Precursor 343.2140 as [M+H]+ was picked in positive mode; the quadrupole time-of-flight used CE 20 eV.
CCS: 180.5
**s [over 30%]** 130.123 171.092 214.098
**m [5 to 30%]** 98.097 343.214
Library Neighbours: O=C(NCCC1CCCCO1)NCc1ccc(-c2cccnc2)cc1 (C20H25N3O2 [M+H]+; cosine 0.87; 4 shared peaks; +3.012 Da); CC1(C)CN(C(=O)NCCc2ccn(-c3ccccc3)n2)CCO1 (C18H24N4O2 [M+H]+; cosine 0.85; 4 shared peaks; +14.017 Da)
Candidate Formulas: C19H26N4O2 (+3.4 ppm), C16H30ClF3N2 (+5.1 ppm), C14H26F4N4O (+7.2 ppm); 32 CHNOPSFCl formulas within 10 ppm
Formula: C19H26N4O2
Smiles: COC1CN(C(=O)NC(C)c2ccccc2-n2cccn2)CCC1C
